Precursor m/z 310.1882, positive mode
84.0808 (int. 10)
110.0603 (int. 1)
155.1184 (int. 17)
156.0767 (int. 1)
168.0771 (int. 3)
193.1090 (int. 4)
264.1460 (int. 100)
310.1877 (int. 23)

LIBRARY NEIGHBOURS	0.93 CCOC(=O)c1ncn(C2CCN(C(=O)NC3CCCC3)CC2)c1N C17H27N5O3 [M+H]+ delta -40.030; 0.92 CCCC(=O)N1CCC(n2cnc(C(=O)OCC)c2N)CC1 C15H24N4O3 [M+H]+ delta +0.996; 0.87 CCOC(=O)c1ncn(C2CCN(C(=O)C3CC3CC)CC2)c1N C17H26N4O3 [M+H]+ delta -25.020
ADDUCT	[M+H]+
FORMULA	C14H23N5O3
FRAGMENTS	264.1460 C12H18N5O2+; 193.1090 C9H13N4O+; 168.0771 C7H10N3O2+; 155.1184 C8H15N2O+; 84.0808 C5H10N+
DIAGNOSTIC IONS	84.0808 = tetrahydropyridinium (piperidine type)
SMILES	CCNC(=O)N1CCC(n2cnc(C(=O)OCC)c2N)CC1
INSTRUMENT	Bruker timsTOF Pro 2
COLLISION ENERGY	20 eV
CCS	177.1
